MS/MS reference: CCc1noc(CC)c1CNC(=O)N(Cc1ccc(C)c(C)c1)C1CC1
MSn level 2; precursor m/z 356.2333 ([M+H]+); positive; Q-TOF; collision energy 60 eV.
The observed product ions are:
-----
  mz:77.039 RelativeIntensity:32
  mz:79.055 RelativeIntensity:20
  mz:91.055 RelativeIntensity:235
  mz:93.071 RelativeIntensity:22
  mz:103.055 RelativeIntensity:53
  mz:104.063 RelativeIntensity:65
  mz:117.071 RelativeIntensity:83
  mz:119.086 RelativeIntensity:1000
-----
